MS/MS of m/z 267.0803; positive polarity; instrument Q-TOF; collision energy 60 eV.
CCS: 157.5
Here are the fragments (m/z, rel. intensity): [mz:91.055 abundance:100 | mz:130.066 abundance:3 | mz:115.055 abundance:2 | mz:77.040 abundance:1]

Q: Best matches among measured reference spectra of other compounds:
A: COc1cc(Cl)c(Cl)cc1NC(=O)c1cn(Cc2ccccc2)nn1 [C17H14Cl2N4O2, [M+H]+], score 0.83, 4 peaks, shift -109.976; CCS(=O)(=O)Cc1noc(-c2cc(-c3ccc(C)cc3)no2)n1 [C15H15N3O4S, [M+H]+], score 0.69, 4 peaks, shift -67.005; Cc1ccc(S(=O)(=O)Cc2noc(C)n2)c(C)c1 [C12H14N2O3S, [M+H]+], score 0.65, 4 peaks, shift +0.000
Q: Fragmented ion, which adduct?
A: [M+H]+
Q: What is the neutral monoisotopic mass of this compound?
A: 266.0725
Q: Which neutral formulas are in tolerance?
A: C12H11F5O (+0.1 ppm), C20H10O (-0.5 ppm), C12H14N2O3S (+1.9 ppm), C9H15FN2O4S (-2.4 ppm), C11H17Cl2FN2 (-8.5 ppm); 31 CHNOPSFCl formulas within 10 ppm
Q: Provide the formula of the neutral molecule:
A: C12H14N2O3S
Q: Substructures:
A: sulfonamide; benzene ring
Q: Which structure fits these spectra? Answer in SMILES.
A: Cc1noc(NS(=O)(=O)Cc2ccccc2)c1C
